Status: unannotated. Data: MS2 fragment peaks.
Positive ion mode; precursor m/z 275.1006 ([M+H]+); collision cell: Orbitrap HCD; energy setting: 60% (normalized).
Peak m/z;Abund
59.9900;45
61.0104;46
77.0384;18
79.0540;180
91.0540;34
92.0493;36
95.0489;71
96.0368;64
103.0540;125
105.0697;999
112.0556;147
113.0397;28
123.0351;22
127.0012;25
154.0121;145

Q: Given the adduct [M+H]+, what is the neutral mass? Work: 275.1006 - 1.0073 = 274.0933 Da.
Entry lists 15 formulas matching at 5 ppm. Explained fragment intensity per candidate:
C12H13F3N2O2 +1.5 ppm, 87%
C15H15FN2S -2.5 ppm, 95%
C8H15N6O3P -3.7 ppm, 82%
C10H18N4OS2 +4.1 ppm, 78%
C9H15ClN6O2 -4.3 ppm, 81%
The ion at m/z 154.0121 discriminates the candidates: C15H15FN2S gives C7H5FNS+, while C12H13F3N2O2 offers no subformula.
Best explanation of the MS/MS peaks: C15H15FN2S (-2.5 ppm, RDBE 9).
Candidate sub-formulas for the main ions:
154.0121 C7H5FNS+, loss of C8H11N
112.0556 C6H7FN+, loss of C9H9NS
105.0697 C8H9+, loss of C7H7FN2S
103.0540 C8H7+, loss of C7H9FN2S
79.0540 C6H7+, loss of C9H9FN2S
Suggested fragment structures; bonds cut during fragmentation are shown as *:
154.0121 *C(=S)Nc1ccc(F)cc1
112.0556 *Nc1ccc(F)cc1
105.0697 *C(C)c1ccccc1
103.0540 *C(C)c1ccccc1
The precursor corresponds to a C15H15FN2S species with structure CC(NC(=S)Nc1ccc(F)cc1)c1ccccc1.
